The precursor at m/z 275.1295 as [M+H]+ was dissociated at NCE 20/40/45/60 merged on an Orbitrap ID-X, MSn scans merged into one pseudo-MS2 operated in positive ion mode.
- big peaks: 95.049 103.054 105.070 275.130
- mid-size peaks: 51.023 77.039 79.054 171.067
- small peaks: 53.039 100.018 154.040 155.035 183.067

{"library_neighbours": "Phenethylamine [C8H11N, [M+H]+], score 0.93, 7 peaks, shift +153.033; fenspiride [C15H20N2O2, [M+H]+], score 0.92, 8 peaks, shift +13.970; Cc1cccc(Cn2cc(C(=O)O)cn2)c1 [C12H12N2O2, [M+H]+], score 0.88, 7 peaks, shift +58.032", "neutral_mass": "274.1218", "formula": "C17H14N4", "neutral_losses": "C7H8 (toluene) to 183.067", "diagnostic_ions": "77.039 = phenyl", "name": "Senexin A", "smiles": "N#Cc1ccc2ncnc(NCCc3ccccc3)c2c1"}
